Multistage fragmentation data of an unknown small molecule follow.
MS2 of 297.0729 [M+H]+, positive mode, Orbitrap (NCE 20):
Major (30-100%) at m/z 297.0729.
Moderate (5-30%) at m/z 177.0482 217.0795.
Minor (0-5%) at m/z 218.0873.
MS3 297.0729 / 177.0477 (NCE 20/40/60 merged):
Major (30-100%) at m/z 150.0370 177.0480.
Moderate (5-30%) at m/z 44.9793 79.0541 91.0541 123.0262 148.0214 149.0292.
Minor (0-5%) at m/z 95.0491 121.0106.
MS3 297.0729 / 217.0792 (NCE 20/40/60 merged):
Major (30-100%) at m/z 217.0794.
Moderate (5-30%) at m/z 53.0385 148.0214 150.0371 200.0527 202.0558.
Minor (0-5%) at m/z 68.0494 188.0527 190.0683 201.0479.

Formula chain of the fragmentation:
C13H17N2O2S2+, minus C4H8O2S gives C9H9N2S+
C13H17N2O2S2+, minus CH4O2S gives C12H13N2S+
Formula: C13H16N2O2S2
Smiles: Cc1cccc2nc(N3CCC(S(C)(=O)=O)C3)sc12
